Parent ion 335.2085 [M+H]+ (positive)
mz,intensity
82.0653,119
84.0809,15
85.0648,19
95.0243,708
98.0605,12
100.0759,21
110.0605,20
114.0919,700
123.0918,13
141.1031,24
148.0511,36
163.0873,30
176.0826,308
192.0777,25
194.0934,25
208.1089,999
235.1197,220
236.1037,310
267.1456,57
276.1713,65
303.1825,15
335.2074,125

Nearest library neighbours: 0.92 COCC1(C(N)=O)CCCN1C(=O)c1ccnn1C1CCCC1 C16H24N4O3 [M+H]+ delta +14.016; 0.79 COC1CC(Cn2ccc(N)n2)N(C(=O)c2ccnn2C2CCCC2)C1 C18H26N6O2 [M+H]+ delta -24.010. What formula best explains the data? C17H26N4O3. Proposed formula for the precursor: C17H27N4O3+. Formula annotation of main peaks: 236.1037 C11H14N3O3+; 208.1089 C10H14N3O2+; 176.0826 C9H10N3O+; 114.0919 C6H12NO+; 95.0243 C4H3N2O+. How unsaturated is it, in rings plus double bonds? 7. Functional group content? amide, methoxy, pyrrolidine, pyrazole. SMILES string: CNC(=O)C1(COC)CCCN1C(=O)c1ccnn1C1CCCC1. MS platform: Bruker timsTOF Pro 2. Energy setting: stepped 20/40/60 eV. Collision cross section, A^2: 178.7.
